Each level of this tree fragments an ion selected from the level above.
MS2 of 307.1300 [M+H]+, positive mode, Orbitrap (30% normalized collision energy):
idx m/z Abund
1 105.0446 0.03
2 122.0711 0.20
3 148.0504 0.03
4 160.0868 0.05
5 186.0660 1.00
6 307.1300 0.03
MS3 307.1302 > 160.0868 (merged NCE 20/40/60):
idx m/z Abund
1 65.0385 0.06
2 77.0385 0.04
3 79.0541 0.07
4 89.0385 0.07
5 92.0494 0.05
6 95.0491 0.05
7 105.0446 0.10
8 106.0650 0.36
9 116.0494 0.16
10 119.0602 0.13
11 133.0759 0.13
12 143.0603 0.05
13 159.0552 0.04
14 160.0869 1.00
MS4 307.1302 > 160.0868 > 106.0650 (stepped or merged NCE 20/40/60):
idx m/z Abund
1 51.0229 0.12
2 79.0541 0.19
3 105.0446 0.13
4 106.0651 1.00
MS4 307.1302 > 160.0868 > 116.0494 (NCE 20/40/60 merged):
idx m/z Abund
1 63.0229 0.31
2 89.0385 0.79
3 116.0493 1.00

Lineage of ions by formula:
C16H15N6O+ -(C7H5N3O)-> C9H10N3+ -(C2H2N2)-> C7H8N+
C16H15N6O+ -(C7H5N3O)-> C9H10N3+ -(CH4N2)-> C8H6N+
{"formula": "C16H14N6O", "smiles": "Nc1c(C(=O)NN=Cc2cccnc2)cnn1-c1ccccc1", "name": "5-amino-1-phenyl-N'-(3-pyridinylmethylene)-1H-pyrazole-4-carbohydrazide"}
